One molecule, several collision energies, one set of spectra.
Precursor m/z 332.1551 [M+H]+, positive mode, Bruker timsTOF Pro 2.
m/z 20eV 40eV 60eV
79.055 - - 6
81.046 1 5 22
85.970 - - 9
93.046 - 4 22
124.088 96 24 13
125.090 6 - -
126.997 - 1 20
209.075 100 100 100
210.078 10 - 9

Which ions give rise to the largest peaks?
209.075 C10H13N2OS+, 126.997 C4H3N2OS+, 124.088 C6H10N3+, 93.046 C5H5N2+, 81.046 C4H5N2+
Formula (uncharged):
C16H21N5OS
Tentative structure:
N(C)(Cc1cnccn1)C(=O)Nc1ncc(C2CCCCC2)s1
